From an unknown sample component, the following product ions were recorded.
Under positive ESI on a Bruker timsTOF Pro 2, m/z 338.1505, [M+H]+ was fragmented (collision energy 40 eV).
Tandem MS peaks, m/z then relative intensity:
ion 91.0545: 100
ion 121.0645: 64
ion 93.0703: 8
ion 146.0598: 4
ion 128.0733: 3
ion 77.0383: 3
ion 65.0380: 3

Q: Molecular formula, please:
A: C19H19N3O3
Q: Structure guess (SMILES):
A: COc1ccccc1CNC(=O)NCc1cc(-c2ccccc2)on1
